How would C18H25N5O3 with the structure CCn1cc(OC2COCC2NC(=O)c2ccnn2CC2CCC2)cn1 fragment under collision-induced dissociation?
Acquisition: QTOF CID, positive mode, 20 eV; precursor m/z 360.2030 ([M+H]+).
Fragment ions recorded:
peak_mz;int;label
95.025;4;C4H3N2O+
112.051;3;C4H6N3O+
151.088;2;C8H11N2O+
153.067;2;C7H9N2O2+
163.088;13;C9H11N2O+
180.114;2;C9H14N3O+
181.098;49;C9H13N2O2+
198.125;4;C9H16N3O2+
248.115;4;C11H14N5O2+
274.131;8;C13H16N5O2+
292.141;100;C13H18N5O3+
360.203;55;C18H26N5O3+
Ion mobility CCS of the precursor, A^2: 187.4
